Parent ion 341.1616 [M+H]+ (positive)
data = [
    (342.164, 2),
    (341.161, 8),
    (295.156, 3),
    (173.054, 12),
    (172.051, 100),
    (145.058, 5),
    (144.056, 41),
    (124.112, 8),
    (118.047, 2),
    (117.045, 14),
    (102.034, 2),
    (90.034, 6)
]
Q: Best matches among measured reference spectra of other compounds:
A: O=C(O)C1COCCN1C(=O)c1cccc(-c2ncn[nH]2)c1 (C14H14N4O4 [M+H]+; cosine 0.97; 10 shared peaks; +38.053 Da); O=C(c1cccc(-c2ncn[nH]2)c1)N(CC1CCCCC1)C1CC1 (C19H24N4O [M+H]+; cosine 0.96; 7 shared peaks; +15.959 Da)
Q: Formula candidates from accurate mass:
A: C13H23F3N4OS (-0.4 ppm), C18H20N4O3 (+2.3 ppm), C18H28O2S2 (+3.7 ppm); 48 CHNOPSFCl formulas within 10 ppm
Q: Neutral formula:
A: C18H20N4O3
Q: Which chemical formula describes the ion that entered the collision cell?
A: C18H21N4O3+
Q: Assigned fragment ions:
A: 172.051 C9H6N3O+; 144.056 C8H6N3+; 124.112 C8H14N+; 90.034 C6H4N+
Q: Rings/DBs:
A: 11
Q: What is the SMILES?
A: O=C(O)C1CC2CCCCC2N1C(=O)c1ccc(-c2ncn[nH]2)cc1
Q: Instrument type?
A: Bruker timsTOF Pro 2
Q: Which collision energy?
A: stepped 20/40/60 eV
Q: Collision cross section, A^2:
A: 181.9
